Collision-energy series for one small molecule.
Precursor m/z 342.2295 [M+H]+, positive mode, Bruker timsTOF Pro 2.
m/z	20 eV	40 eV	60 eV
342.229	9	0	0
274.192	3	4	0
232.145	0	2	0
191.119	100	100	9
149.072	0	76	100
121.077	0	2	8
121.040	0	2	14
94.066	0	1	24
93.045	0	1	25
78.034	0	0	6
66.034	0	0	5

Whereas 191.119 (C11H15N2O+) is the most intense fragment under gentle conditions, 149.072 (C8H9N2O+) prevails under harsh ones.
1. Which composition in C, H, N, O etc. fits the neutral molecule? C19H27N5O
2. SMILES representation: CCN(c1ccc(C(=O)N2CCCC2Cn2cccn2)cn1)C(C)C
3. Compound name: N-ethyl-N-(propan-2-yl)-5-{2-[(1H-pyrazol-1-yl)methyl]pyrrolidine-1-carbonyl}pyridin-2-amine
